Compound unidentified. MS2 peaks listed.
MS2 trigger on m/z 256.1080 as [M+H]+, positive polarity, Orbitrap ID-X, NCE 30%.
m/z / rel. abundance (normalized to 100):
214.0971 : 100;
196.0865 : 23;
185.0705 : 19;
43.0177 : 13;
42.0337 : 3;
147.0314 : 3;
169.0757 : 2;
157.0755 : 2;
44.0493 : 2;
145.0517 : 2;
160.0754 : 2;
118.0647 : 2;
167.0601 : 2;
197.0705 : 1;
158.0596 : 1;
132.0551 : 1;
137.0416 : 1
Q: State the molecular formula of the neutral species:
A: C14H13N3O2
Q: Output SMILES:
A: C1(=O)Nc2ccccc2C12CN(C(C)=O)CC2C#N
